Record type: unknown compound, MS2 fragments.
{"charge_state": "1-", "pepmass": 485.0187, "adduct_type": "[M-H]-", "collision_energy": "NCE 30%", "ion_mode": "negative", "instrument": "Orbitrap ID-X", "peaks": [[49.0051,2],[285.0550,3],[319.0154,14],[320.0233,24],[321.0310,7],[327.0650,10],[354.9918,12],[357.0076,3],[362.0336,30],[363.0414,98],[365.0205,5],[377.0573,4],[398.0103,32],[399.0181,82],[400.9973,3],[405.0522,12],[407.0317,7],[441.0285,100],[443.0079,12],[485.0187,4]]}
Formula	C24H16Cl2O7
Smiles	CC(=O)Oc1cc2c(cc1Cl)C(c1ccccc1C(=O)O)c1cc(Cl)c(OC(C)=O)cc1O2
